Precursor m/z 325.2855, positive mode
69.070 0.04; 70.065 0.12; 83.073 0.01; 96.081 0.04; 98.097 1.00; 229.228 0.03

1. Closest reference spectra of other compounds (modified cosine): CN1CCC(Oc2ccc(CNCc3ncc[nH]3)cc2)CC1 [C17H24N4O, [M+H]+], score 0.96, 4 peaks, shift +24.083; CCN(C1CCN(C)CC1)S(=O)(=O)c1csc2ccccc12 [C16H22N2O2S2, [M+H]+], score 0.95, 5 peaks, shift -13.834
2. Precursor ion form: [M+H]+
3. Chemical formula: C19H36N2O2
4. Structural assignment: CC(C(=O)N(CC(O)CC(C)(C)C)C1CCN(C)CC1)C1CC1
5. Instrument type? Bruker timsTOF Pro 2
6. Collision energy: 40 eV
7. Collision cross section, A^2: 184.8
